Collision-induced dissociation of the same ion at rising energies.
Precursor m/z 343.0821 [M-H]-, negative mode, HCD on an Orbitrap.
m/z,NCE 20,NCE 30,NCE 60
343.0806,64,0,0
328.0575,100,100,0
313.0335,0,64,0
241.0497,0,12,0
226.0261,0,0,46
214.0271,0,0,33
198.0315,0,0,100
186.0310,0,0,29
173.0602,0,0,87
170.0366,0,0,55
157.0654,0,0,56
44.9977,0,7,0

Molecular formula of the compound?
C18H16O7
Superclass/class:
Phenylpropanoids and polyketides > Flavonoids > O-methylated flavonoids
Resolved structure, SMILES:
COc1ccc(-c2cc(=O)c3c(O)c(OC)c(O)c(OC)c3o2)cc1
What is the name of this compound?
Nevadensin
